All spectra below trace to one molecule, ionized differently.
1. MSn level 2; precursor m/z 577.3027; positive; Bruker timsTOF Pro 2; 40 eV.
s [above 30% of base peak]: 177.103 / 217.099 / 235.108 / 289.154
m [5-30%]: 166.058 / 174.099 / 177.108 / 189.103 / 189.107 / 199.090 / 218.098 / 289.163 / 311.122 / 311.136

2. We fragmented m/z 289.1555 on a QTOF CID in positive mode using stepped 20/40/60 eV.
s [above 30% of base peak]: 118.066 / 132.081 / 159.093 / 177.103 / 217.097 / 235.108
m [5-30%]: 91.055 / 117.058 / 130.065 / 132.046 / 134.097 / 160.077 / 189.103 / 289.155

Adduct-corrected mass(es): 288.1477 from 577.3027 as [2M+H]+, 288.1482 from 289.1555 as [M+H]+.
1. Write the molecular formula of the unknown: C16H20N2O3
2. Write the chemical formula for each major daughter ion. from the [M+H]+ precursor, 235.108 C12H15N2O3+, 217.097 C12H13N2O2+, 177.103 C10H13N2O+, 159.093 C10H11N2+, 118.066 C8H8N+
3. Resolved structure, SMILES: O(CC(=O)N1CC(C)NC(=O)c2ccccc21)CC1CC1
4. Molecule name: 1-[2-(cyclopropylmethoxy)acetyl]-3-methyl-2,3,4,5-tetrahydro-1H-1,4-benzodiazepin-5-one
